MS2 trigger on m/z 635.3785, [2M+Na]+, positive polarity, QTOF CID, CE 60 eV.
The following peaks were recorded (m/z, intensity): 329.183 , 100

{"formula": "C17H26N2O3", "fragments": "329.183 C17H26N2NaO3+"}
